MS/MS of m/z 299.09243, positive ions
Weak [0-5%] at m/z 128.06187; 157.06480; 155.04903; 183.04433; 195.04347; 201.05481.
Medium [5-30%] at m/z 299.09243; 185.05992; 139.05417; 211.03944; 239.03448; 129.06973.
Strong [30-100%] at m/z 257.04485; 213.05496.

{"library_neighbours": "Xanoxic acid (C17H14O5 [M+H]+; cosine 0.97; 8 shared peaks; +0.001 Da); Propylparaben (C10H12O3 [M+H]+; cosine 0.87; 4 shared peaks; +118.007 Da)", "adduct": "[M+H]+", "formula": "C17H14O5", "neutral_losses": "C3H6 (propene) to 257.04485", "groups": "carboxylic acid, benzene ring", "smiles": "c12ccc(OC(C)C)cc1oc1ccc(C(=O)O)cc1c2=O", "instrument": "Orbitrap ID-X", "collision_energy": "NCE 20/30/60 merged"}
